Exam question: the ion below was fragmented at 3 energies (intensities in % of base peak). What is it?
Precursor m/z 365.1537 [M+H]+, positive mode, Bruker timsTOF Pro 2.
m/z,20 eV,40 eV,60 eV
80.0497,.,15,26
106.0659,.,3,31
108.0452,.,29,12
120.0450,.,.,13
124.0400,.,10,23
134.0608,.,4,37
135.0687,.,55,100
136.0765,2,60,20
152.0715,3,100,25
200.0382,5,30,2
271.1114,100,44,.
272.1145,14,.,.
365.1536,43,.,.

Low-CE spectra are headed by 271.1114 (C12H19N2O3S+); high-CE spectra are headed by 135.0687 (C8H9NO+).
{"formula": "C18H24N2O4S", "smiles": "C(CCOc1ccccc1)n1cc(S(=O)(=O)N(CC)CC)ccc1=O", "name": "N,N-diethyl-6-oxo-1-(3-phenoxypropyl)-1,6-dihydropyridine-3-sulfonamide"}
